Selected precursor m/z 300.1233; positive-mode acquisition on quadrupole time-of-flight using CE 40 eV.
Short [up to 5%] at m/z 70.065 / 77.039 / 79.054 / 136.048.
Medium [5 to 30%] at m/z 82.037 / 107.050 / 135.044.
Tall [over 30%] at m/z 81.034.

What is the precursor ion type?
[M+H]+
Possible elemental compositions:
C17H17NO4 (+0.9 ppm), C10H17N7O2S (-1.4 ppm), C10H14F5N5 (-3.1 ppm); 34 CHNOPSFCl formulas within 10 ppm
Molecular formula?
C17H17NO4
Formula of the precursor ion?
C17H18NO4+
Which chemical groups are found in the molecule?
amide, benzene ring, furan
Which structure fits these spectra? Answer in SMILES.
O=C(C1COc2ccccc2O1)N(Cc1ccco1)C1CC1
Q: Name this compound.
N-cyclopropyl-N-[(furan-2-yl)methyl]-2,3-dihydro-1,4-benzodioxine-2-carboxamide
